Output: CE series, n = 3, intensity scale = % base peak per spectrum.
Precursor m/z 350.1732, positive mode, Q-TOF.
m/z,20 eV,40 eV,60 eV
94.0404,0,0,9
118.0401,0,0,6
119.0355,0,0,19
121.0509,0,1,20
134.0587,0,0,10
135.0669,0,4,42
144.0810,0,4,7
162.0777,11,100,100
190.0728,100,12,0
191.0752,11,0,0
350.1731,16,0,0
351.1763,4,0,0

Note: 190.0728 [C8H8N5O+] is the top peak at low CE, replaced by 162.0777 [C7H8N5+] once the energy is high.
{"adduct": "[M+H]+", "fragments": "190.0728 C8H8N5O+; 162.0777 C7H8N5+; 121.0509 C5H5N4+; 119.0355 C5H3N4+", "formula": "C18H19N7O", "smiles": "c1nc2ncnc(N(C)CC(=O)NCCc3c[nH]c4ccccc34)c2[nH]1"}
